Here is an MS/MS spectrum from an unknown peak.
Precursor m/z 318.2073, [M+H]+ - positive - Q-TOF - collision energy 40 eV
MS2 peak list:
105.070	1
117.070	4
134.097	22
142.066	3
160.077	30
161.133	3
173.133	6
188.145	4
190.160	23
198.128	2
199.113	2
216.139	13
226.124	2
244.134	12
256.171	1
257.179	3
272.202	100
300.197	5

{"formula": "C19H27NO3", "smiles": "CC(CC(=O)O)CC(=O)N1CCc2ccc(C(C)(C)C)cc2C1"}
